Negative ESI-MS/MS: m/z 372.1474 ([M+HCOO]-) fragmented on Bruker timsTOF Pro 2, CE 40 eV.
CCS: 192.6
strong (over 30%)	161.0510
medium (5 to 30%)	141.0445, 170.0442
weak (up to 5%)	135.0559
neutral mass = 327.1495
candidate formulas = C9H19F6N5O (-0.6 ppm), C17H18FN5O (-1.0 ppm), C11H26ClN5O2S (-1.2 ppm); 35 CHNOPSFCl formulas within 10 ppm
formula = C17H18FN5O
fragments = 161.0510 C9H6FN2-, 141.0445 C9H5N2-
smiles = Cn1ccc(CNC(=O)NCc2ccc(-n3ccnc3)c(F)c2)c1
